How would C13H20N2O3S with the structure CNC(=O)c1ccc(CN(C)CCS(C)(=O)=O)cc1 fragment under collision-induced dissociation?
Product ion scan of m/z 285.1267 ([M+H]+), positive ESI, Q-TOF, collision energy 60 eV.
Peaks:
strong (>30%): 120.0811 [C8H10N+]
medium (5-30%): 77.0389 [C6H5+] 89.0389 [C7H5+] 90.0467 [C7H6+] 91.0545 [C7H7+] 107.0500 [C7H7O+] 118.0419 [C8H6O+] 119.0736 [C8H9N+]
